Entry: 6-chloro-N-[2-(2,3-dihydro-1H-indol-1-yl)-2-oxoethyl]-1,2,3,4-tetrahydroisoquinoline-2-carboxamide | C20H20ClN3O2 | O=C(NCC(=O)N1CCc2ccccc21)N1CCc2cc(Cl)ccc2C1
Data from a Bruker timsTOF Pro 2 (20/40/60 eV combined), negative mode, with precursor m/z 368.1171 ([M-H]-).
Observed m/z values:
above 30% of base peak: m/z 249.044 [C12H10ClN2O2-]
5-30%: m/z 116.050 [C8H6N-],118.066 [C8H8N-],201.067 [C11H9N2O2-],368.118 [C20H19ClN3O2-]
below 5%: m/z 81.993 [C3NO2-],219.033 [C11H8ClN2O-]
Collision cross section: 190.2
